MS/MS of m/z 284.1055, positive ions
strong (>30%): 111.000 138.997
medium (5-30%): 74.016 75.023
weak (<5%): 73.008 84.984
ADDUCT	[M+H]+
CANDIDATE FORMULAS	C14H18ClNO3 (+2.5 ppm), C12H17N3O3S (-3.0 ppm), C10H16F3N3OS (+5.7 ppm), C8H19ClN5O2P (+6.1 ppm), C7H14F5N3O3 (+9.5 ppm); 31 CHNOPSFCl formulas within 10 ppm
FORMULA	C14H18ClNO3
PRECURSOR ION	C14H19ClNO3+
FRAGMENTS	111.000 C6H4Cl+; 75.023 C6H3+; 74.016 C6H2+
RDBE	6
SMILES	COC(=O)C(CC(C)C)NC(=O)c1ccccc1Cl
INSTRUMENT	Bruker timsTOF Pro 2
COLLISION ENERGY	60 eV
